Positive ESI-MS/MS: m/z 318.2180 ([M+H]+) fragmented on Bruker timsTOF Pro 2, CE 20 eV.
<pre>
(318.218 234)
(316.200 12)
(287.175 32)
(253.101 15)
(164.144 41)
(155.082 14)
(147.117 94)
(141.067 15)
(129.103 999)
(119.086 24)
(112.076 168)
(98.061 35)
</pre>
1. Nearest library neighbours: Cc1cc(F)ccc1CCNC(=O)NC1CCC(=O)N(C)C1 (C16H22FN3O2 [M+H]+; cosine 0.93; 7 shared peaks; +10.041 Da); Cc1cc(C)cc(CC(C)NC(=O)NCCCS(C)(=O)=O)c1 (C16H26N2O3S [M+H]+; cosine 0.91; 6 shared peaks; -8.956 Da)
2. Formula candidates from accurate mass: C18H27N3O2 (+1.2 ppm), C13H27F4N3O (+5.4 ppm), C15H31N3O2S (-9.4 ppm); 12 CHNOPSFCl formulas within 10 ppm
3. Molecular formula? C18H27N3O2
4. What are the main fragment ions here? 164.144 C11H18N+, 147.117 C11H15+, 129.103 C6H13N2O+, 112.076 C6H10NO+, 98.061 C5H8NO+
5. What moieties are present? lactam; urea; benzene ring
6. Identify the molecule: 3-[1-(3,5-dimethylphenyl)propan-2-yl]-1-(1-methyl-6-oxopiperidin-3-yl)urea
7. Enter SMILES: c1c(C)cc(CC(C)NC(=O)NC2CCC(=O)N(C)C2)cc1C
